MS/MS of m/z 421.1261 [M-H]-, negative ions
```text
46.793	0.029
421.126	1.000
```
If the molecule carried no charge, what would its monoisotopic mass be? 422.1334
Which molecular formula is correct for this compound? C20H26N2O4S2
Which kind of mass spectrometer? Orbitrap ID-X
CE: NCE 20%
